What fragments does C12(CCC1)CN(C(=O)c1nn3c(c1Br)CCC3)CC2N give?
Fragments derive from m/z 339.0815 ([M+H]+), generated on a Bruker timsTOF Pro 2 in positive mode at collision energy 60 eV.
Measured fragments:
**dominant, 30-100%** 212.9662
**intermediate, 5-30%** 77.0398; 78.0476; 105.0344; 156.9291
**minor, 0-5%** 78.0109; 81.0712; 105.0458; 130.9133
Ion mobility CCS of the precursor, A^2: 169.7
